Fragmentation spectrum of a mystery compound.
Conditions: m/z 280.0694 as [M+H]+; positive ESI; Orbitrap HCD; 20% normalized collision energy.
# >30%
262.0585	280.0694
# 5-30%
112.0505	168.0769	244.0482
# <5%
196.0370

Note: [M+H]+ assumed; M = 280.0694 - 1.0073 = 279.0621 Da.
Q: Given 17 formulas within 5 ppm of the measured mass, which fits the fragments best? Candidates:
C9H14ClN3O5 -0.3 ppm, 94%
C8H14N3O6P +0.4 ppm, 100%
C13H8F3N3O +0.6 ppm, 75%
C11H5N9O +1.5 ppm, 75%
Since C8H14N3O6P explains more fragment intensity than any rival, it was chosen (+0.4 ppm, RDBE 4).
Fragment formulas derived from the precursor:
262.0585 C8H13N3O5P+, loss of water (H2O)
244.0482 C8H11N3O4P+, loss of two waters (H4O2)
168.0769 C7H10N3O2+, loss of CH5O4P
112.0505 C4H6N3O+, loss of C4H9O5P
Pieces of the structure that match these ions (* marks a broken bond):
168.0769 *C(CO)Cn1ccc(N)nc1=O
112.0505 *n1ccc(N)nc1=O
Taken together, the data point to Cidofovir (C8H14N3O6P; c1(N)ccn(CC(CO)OCP(=O)(O)O)c(=O)n1).
State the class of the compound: Organoheterocyclic compounds > Diazines > Pyrimidines and pyrimidine derivatives
